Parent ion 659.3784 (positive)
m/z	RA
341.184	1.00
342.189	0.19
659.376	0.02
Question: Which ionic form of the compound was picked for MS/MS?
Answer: [2M+Na]+
Question: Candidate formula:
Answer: C18H26N2O3
Question: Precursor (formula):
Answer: C36H52N4NaO6+
Question: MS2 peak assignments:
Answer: 341.184 C18H26N2NaO3+
Question: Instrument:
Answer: Bruker timsTOF Pro 2
Question: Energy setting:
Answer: 20 eV
Question: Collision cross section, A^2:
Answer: 255.9
